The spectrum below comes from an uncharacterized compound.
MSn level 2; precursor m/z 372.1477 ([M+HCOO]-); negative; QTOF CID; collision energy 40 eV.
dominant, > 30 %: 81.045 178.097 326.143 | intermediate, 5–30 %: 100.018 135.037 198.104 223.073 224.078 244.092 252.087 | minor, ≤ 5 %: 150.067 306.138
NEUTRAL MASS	327.1495
PRECURSOR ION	C18H19FN5O3-
FRAGMENTS	326.143 C17H17FN5O-, 178.097 C9H12N3O-, 81.045 C4H5N2-
FORMULA	C17H18FN5O
RDBE	11
GROUPS	amide, aniline nitrogen, nitrile, benzene ring, piperidine, pyrazole, aryl fluoride
NAME	N-[1-(4-cyano-2-fluorophenyl)piperidin-4-yl]-1-methyl-1H-pyrazole-4-carboxamide
SMILES	O=C(NC1CCN(c2ccc(C#N)cc2F)CC1)c1cnn(C)c1
